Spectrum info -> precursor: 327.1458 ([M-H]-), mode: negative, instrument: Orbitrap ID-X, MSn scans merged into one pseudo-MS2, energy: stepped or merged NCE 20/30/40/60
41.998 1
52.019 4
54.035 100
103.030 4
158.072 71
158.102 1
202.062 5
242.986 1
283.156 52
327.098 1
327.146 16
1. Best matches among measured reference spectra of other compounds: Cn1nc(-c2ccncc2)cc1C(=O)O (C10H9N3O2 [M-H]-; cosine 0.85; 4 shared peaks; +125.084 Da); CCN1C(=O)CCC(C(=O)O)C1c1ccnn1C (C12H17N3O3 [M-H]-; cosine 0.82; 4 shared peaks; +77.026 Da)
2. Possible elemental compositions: C17H20N4O3 (-1.4 ppm), C16H24O7 (+2.7 ppm), C10H17FN10O2 (+3.3 ppm), C12H23F3N4OS (-4.2 ppm); 24 CHNOPSFCl formulas within 5 ppm
3. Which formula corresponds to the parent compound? C17H20N4O3
4. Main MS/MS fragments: 283.156 C16H19N4O-, 202.062 C10H8N3O2-, 158.072 C9H8N3-, 54.035 C3H4N-, 52.019 C3H2N-
5. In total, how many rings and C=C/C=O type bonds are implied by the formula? 10
6. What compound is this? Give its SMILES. Cn1nc(-c2ccncc2)cc1C(=O)N1CCCCC1CC(=O)O
